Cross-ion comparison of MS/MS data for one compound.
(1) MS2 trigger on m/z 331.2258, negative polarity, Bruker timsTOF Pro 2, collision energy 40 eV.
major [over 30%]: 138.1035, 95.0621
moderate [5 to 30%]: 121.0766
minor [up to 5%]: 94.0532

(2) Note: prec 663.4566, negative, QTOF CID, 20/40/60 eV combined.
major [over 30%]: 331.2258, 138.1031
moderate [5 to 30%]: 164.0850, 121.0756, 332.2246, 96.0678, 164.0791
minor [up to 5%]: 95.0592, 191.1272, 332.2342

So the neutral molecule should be 332.2331 from 331.2258 as [M-H]-, 332.2319 from 663.4566 as [2M-H]-.
Formula	C17H28N6O
Fragments	from the [2M-H]- precursor, 331.2258 C17H27N6O-, 138.1031 C7H12N3-, 121.0756 C7H9N2-, 96.0678 C5H8N2-
Smiles	CCc1nn(C)c(CC)c1CNC(=O)NC(C)Cc1cc(C)[nH]n1
Name	3-[(3,5-diethyl-1-methyl-1H-pyrazol-4-yl)methyl]-1-[1-(5-methyl-1H-pyrazol-3-yl)propan-2-yl]urea
